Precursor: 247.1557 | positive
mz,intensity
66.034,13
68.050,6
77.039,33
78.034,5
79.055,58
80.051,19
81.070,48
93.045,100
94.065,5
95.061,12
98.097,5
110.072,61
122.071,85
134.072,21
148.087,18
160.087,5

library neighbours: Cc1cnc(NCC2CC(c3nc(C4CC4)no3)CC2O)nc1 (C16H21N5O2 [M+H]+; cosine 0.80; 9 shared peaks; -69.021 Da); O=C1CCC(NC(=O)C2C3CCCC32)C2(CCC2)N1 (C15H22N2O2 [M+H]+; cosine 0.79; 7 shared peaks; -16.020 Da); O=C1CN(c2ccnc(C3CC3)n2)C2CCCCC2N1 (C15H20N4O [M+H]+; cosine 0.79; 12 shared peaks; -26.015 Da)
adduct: [M+H]+
candidate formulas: C13H18N4O (+1.5 ppm), C13H26S2 (+3.4 ppm), C12H23ClN2O (-6.0 ppm), C8H18F4N4 (+6.8 ppm); 7 CHNOPSFCl formulas within 10 ppm
formula: C13H18N4O
precursor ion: C13H19N4O+
groups: lactam, piperazine, pyrimidine
smiles: Cc1ccnc(N2CC(=O)NC3CCCCC32)n1
instrument: Bruker timsTOF Pro 2
collision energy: 60 eV
ccs: 160.2
